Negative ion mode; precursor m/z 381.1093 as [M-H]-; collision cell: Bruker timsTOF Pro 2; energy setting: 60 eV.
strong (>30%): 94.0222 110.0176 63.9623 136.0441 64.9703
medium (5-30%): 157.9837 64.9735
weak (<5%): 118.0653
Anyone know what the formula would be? C18H20F2N2O3S
Q: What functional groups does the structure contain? amide; sulfonamide; benzene ring; aryl fluoride
What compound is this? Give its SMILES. CCN(CC)S(=O)(=O)c1ccc(F)c(C(=O)NCc2ccc(F)cc2)c1
